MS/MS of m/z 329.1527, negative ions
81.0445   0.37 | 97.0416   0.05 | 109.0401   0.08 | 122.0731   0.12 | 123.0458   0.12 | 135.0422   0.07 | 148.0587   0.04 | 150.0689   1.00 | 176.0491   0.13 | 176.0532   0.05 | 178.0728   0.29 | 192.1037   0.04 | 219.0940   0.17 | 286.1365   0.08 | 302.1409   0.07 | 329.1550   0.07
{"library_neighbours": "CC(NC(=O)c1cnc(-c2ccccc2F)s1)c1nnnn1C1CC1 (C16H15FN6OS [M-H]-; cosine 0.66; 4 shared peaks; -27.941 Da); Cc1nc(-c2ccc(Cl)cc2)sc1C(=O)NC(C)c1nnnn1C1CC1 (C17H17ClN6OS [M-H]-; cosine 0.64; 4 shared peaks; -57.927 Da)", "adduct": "[M-H]-", "formula": "C16H19FN6O", "fragments": "219.0940 C12H12FN2O-; 178.0728 C7H8N5O-; 81.0445 C4H5N2-", "smiles": "CC(NC(=O)NC1CC1c1ccc(F)cc1)c1nnnn1C1CC1", "instrument": "Bruker timsTOF Pro 2", "collision_energy": "20/40 eV combined", "ccs": "178.5"}
